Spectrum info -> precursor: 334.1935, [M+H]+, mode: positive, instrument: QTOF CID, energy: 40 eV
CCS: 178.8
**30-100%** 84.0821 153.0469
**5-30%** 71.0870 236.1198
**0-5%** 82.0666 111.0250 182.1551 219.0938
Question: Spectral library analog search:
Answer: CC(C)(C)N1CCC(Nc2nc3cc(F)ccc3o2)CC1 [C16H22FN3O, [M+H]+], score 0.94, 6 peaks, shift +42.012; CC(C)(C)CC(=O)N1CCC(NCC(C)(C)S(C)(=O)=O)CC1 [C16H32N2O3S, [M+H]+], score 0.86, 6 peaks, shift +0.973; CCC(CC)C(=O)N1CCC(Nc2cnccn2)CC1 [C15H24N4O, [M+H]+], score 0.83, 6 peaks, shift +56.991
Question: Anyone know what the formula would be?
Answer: C18H24FN3O2
Question: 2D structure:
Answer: CCC(CC)C(=O)N1CCC(Nc2nc3cc(F)ccc3o2)CC1
